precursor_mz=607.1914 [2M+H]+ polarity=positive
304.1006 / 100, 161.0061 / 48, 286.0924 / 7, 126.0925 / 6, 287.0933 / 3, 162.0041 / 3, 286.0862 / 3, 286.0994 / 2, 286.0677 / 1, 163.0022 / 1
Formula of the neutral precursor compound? C16H17NO3S. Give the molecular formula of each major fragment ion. 304.1006 C16H18NO3S+, 161.0061 C9H5OS+, 126.0925 C7H12NO+. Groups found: carboxylic acid, amide, benzene ring, thiophene. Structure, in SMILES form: CC(CN(C(=O)c1cc2ccccc2s1)C1CC1)C(=O)O. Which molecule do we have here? 3-[1-(1-benzothiophen-2-yl)-N-cyclopropylformamido]-2-methylpropanoic acid. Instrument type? Bruker timsTOF Pro 2. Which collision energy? 20/40/60 eV combined. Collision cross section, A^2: 231.8.
